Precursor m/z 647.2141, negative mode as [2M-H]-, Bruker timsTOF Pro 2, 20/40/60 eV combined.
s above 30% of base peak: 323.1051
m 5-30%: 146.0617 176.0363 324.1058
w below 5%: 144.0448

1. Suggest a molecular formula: C18H16N2O4
2. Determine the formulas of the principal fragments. 323.1051 C18H15N2O4-; 176.0363 C9H6NO3-; 146.0617 C9H8NO-
3. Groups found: carboxylic acid; amide; lactam; benzene ring
4. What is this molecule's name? 4-{[(2-oxo-1,2,3,4-tetrahydroquinolin-4-yl)formamido]methyl}benzoic acid
5. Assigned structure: OC(=O)c1ccc(CNC(=O)C2CC(=O)Nc3ccccc32)cc1
